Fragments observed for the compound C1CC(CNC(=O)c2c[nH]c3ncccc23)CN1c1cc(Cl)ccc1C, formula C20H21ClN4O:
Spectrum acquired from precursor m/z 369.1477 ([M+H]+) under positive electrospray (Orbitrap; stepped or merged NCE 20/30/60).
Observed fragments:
369.1476  15 C20H22ClN4O+
225.1155  51 C12H18ClN2+
208.0890  13 C12H15ClN+
206.0733  2 C12H13ClN+
154.0417  3 C8H9ClN+
145.0395  100 C8H5N2O+
119.0601  4 C7H7N2+
117.0445  6 C7H5N2+
55.0540  4 C4H7+
